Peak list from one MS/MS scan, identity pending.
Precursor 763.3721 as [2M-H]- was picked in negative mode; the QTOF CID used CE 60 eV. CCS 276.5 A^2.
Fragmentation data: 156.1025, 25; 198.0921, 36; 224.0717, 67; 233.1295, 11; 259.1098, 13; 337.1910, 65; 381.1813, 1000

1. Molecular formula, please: C22H26N2O4
2. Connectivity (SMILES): Cc1cccc(Cn2cccc(C(=O)N3CCCC(CCC(=O)O)C3)c2=O)c1
